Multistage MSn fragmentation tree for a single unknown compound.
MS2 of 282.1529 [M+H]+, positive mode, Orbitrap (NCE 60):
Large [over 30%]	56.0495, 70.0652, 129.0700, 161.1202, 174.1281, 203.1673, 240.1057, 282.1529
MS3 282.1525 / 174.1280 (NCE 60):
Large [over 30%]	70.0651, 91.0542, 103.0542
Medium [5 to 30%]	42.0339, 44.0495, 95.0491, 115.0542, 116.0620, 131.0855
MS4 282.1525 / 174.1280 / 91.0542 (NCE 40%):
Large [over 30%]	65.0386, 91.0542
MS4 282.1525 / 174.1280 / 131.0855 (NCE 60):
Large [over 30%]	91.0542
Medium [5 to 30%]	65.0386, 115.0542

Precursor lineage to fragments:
C15H24NO2S+, minus C3H8O2S gives C12H16N+, minus C5H9N gives C7H7+
C15H24NO2S+, minus C3H8O2S gives C12H16N+, minus C2H5N gives C10H11+
{"formula": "C15H23NO2S", "smiles": "CCCN1CCC(c2cccc(S(C)(=O)=O)c2)CC1", "name": "Pridopidine"}
